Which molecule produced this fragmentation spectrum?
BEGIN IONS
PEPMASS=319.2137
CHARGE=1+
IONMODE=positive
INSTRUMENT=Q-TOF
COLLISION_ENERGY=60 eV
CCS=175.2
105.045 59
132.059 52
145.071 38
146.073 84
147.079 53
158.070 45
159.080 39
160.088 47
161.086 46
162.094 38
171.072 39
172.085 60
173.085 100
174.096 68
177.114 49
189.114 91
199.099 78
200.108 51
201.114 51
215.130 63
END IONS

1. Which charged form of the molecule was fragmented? [M+H]+
2. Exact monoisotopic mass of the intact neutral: 318.2056
3. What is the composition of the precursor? C17H27N4O2+
4. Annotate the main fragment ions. 215.130 C12H15N4+, 201.114 C11H13N4+, 199.099 C11H11N4+, 189.114 C10H13N4+, 177.114 C9H13N4+, 160.088 C9H10N3+, 158.070 C9H8N3+, 146.073 C8H8N3+
5. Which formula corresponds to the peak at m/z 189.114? C10H13N4+
6. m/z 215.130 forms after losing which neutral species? C5H12O2
7. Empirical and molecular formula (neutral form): C17H26N4O2
8. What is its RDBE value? 7
9. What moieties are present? methoxy, nitrile, morpholine
10. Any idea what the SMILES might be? CCc1nnc(N2CC(COC)OC(C)(C)C2)c(C#N)c1CC
